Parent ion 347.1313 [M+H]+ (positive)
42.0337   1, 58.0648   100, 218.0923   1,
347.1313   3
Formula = C17H16F2N4O2
Fragments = 58.0648 C3H8N+
Smiles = CN(C)Cc1noc2ccc(NC(=O)Nc3c(F)cccc3F)cc12
Instrument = Orbitrap ID-X
Collision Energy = NCE 30%
